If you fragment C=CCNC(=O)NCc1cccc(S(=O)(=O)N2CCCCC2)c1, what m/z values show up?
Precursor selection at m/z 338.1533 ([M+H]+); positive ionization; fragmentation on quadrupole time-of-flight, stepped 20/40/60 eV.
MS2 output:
moz = 77.039; rel_int = 18; label = C6H5+ | moz = 79.054; rel_int = 12; label = C6H7+ | moz = 84.081; rel_int = 93; label = C5H10N+ | moz = 91.055; rel_int = 100; label = C7H7+ | moz = 106.066; rel_int = 27; label = C7H8N+ | moz = 155.016; rel_int = 8; label = C7H7O2S+ | moz = 190.123; rel_int = 10 | moz = 238.090; rel_int = 20; label = C12H16NO2S+ | moz = 281.096; rel_int = 33; label = C13H17N2O3S+ | moz = 338.154; rel_int = 97; label = C16H24N3O3S+
CCS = 171.4
